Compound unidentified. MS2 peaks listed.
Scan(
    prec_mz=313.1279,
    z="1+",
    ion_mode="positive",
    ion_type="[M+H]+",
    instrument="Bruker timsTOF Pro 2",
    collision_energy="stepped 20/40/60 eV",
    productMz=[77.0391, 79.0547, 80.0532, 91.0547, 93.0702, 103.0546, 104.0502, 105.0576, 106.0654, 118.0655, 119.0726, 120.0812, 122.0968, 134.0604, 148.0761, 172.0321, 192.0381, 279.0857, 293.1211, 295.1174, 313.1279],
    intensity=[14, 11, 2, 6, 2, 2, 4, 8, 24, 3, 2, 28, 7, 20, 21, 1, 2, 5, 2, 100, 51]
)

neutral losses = H2O (water) to 295.1174
formula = C14H15F3N4O
smiles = CN(C)c1cccc(C(=O)Nc2cc(C(F)(F)F)n(C)n2)c1
